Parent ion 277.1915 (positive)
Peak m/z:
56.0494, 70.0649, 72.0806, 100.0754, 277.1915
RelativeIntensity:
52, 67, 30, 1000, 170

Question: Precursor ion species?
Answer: [M+H]+
Question: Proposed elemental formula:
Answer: C16H24N2O2
Question: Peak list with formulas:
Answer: 100.0754 C5H10NO+; 70.0649 C4H8N+; 56.0494 C3H6N+
Question: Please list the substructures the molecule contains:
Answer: ketone, tertiary amine, morpholine
Question: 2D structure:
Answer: CCc1c(C)[nH]c2c1C(=O)C(CN1CCOCC1)CC2
Question: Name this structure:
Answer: Molindone
Question: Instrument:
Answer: Orbitrap ID-X
Question: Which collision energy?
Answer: NCE 20/30/60 merged
